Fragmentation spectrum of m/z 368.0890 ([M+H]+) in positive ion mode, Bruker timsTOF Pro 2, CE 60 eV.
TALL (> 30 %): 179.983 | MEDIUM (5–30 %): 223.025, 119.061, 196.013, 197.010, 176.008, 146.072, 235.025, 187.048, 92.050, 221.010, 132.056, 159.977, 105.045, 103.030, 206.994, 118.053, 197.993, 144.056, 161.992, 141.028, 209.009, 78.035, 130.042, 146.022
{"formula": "C16H13ClF3N5", "smiles": "C(F)(F)(F)c1cnc(N2CCN(c3ccc(C#N)nc3)CC2)c(Cl)c1"}
